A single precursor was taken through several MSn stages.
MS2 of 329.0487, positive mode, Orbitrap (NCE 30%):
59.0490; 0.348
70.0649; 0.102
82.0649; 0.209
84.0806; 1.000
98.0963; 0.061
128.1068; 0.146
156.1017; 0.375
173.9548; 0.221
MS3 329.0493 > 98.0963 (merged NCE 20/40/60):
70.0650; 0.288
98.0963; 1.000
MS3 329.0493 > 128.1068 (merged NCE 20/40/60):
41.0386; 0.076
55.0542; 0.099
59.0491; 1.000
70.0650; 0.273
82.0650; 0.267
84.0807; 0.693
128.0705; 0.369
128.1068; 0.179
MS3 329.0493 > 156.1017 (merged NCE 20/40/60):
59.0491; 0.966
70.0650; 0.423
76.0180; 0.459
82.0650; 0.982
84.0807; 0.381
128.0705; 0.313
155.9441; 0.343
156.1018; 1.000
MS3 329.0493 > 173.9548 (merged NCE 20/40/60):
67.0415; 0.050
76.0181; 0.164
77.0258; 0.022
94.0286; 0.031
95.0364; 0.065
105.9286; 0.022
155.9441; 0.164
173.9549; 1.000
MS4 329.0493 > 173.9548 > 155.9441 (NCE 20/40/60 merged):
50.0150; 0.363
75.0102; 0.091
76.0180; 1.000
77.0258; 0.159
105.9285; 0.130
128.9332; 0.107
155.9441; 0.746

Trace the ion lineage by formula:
C13H18BrN2O3+ -(C7H6BrNO3)-> C6H12N+
C13H18BrN2O3+ -(C6H4BrNO2)-> C7H14NO+
C13H18BrN2O3+ -(C5H4BrNO)-> C8H14NO2+
C13H18BrN2O3+ -(C8H13NO2)-> C5H5BrNO+ -(H2O)-> C5H3BrN+
Adduct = [M+H]+
Formula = C13H17BrN2O3
Smiles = CCOCC(=O)N1CCC(Oc2ncccc2Br)C1
